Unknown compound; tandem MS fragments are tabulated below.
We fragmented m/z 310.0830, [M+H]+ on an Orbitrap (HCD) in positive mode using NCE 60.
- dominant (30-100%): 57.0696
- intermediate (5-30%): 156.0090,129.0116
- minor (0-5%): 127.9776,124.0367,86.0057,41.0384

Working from [M+H]+: M = 310.0830 - 1.0073 = 309.0757 Da.
Mass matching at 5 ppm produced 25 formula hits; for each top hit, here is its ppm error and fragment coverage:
C9H11N9O2S +0.3 ppm, 99%
C11H14F3N3O2S -0.5 ppm, 100%
C6H15ClF3N7S +2.3 ppm, 99%
The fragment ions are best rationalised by C11H14F3N3O2S (delta -0.5 ppm, RDBE 5).
So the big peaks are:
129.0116 C4H5N2OS+, loss of C7H10F3NO
57.0696 C4H9+, loss of C7H6F3N3O2S; butyl cation
41.0384 C3H5+, loss of C8H10F3N3O2S
Annotated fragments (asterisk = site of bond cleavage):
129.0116 *N=C1SCCN1C(*)=O
57.0696 *C(C)(C)C
Annotation: CC(C)(C)C(=O)NC1(C(F)(F)F)N=C2SCCN2C1=O, C11H14F3N3O2S
